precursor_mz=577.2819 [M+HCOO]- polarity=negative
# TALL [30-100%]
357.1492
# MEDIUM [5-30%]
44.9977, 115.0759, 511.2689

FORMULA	C30H41FO7
PRECURSOR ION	C31H42FO9-
CLASS	Lipids and lipid-like molecules > Steroids and steroid derivatives > Pregnane steroids
GROUPS	ester; ketone; alcohol; steroid-type tetracycle
NAME	Triamcinolone hexacetonide
SMILES	CC(C)(C)CC(=O)OCC(=O)C12OC(C)(C)OC1CC1C3CCC4=CC(=O)C=CC4(C)C3(F)C(O)CC12C
INSTRUMENT	Orbitrap ID-X
COLLISION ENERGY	NCE 30
